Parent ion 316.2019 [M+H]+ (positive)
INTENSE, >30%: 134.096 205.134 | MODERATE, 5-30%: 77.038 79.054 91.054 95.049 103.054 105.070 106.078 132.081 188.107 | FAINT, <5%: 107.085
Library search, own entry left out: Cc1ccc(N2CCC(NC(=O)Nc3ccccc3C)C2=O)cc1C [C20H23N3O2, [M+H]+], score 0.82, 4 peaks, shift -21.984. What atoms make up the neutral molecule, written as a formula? C18H25N3O2. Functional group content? lactam, urea, benzene ring. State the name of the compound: 1-CYCLOPENTYL-3-[1-(3,4-DIMETHYLPHENYL)-2-OXOPYRROLIDIN-3-YL]UREA. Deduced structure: Cc1ccc(N2CCC(NC(=O)NC3CCCC3)C2=O)cc1C. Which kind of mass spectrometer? Orbitrap ID-X, MSn scans merged into one pseudo-MS2. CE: merged NCE 15/20/40/60.
